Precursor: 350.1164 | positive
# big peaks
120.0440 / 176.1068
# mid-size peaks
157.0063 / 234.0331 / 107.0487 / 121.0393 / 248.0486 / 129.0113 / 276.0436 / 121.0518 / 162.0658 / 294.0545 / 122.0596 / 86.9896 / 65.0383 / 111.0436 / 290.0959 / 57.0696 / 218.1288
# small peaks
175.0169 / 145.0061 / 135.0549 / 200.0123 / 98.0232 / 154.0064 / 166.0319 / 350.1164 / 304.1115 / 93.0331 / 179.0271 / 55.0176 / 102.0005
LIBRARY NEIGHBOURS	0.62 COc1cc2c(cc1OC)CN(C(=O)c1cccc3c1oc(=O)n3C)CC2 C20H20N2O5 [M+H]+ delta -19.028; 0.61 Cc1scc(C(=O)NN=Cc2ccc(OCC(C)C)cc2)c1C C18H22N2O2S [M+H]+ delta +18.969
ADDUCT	[M+H]+
NEUTRAL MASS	349.1096
CANDIDATE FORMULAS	C16H19N3O4S (-1.4 ppm), C11H22F3N3O2S2 (-4.1 ppm), C20H11N7 (+4.4 ppm); 45 CHNOPSFCl formulas within 5 ppm
FORMULA	C16H19N3O4S
FRAGMENTS	276.0436 C12H10N3O3S+, 248.0486 C11H10N3O2S+, 234.0331 C10H8N3O2S+, 176.1068 C11H14NO+, 157.0063 C5H5N2O2S+, 129.0113 C4H5N2OS+, 120.0440 C7H6NO+, 107.0487 C7H7O+
RDBE	9
GROUPS	carboxylic acid; thioether; benzene ring
SMILES	CCCCOc1ccc(C=NNC2=NC(=O)C(CC(=O)O)S2)cc1
INSTRUMENT	Orbitrap ID-X
COLLISION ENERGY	NCE 45
